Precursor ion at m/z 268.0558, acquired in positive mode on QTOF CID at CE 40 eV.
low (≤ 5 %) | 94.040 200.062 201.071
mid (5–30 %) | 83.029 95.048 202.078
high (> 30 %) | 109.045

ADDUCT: [M+H]+
DIAGNOSTIC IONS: 109.045 = fluorobenzyl
FORMULA: C11H10FN3O2S
GROUPS: sulfonamide; benzene ring; pyrimidine; aryl fluoride
SMILES: Cc1c(F)cccc1S(=O)(=O)Nc1ncccn1
